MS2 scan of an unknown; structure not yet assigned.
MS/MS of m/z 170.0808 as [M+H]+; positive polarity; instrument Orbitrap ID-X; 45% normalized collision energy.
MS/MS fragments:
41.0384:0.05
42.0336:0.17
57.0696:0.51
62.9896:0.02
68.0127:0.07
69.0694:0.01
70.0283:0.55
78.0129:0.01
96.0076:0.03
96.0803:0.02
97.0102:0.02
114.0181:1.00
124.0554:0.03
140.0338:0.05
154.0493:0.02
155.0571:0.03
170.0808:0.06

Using [M+H]+, the arithmetic 170.0808 - 1.0073 gives 169.0735 Da for M.
Only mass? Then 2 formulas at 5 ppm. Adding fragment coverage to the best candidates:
C6H13F2NS -0.9 ppm, 71%
C8H11NO3 -2.2 ppm, 97%
Unlike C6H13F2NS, C8H11NO3 can explain m/z 70.0283, namely as C3H4NO+.
Scoring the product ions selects C8H11NO3 (mass error -2.2 ppm, RDBE 4).
Top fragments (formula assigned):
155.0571 C7H9NO3+, loss of a methyl radical (CH3)
140.0338 C6H6NO3+, loss of C2H6
114.0181 C4H4NO3+, loss of butene (C4H8)
70.0283 C3H4NO+, loss of C5H8O2
68.0127 C3H2NO+, loss of C5H10O2
57.0696 C4H9+, loss of C4H3NO3; butyl cation
42.0336 C2H4N+, loss of C6H8O3
41.0384 C3H5+, loss of C5H7NO3
Fragmentation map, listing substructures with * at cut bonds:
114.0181 *c1ncc(C(=O)O)o1
70.0283 *c1cnc(*)o1
68.0127 *c1cnc(*)o1
57.0696 *C(C)(C)C
Record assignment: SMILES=CC(C)(C)c1ncc(C(=O)O)o1; formula=C8H11NO3
Caveat: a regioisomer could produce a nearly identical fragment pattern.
